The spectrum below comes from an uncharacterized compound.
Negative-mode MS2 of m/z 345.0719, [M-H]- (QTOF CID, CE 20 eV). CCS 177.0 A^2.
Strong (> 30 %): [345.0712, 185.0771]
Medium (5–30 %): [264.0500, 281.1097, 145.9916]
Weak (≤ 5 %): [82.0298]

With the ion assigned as [M-H]-, the free molecule has mass 345.0719 + 1.0073 = 346.0792.
Accurate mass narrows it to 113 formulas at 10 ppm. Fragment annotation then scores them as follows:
C11H23ClN2O4S2 +1.2 ppm, 100%
C17H15FN2O3S +1.3 ppm, 100%
C10H23N2O5PS2 +1.7 ppm, 100%
C14H16F2N2O4S -2.0 ppm, 100%
Product-ion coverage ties C17H15FN2O3S with C11H23ClN2O4S2; formula assigned as C17H15FN2O3S (+1.3 ppm, RDBE 11).
Interpretation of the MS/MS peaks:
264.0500 C13H11FNO2S-, loss of C4H3NO
185.0771 C13H10F-, loss of C4H4N2O3S
145.9916 C4H4NO3S-, loss of C13H10FN
Likely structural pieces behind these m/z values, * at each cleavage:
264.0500 *S(=O)(=O)NC(c1ccccc1)c1cccc(F)c1
185.0771 *C(c1ccccc1)c1cccc(F)c1
145.9916 *S(=O)(=O)Cc1ccon1
The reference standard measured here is N-[(3-fluorophenyl)(phenyl)methyl]-1-(1,2-oxazol-3-yl)methanesulfonamide, C17H15FN2O3S, O=S(=O)(Cc1ccon1)NC(c1ccccc1)c1cccc(F)c1.
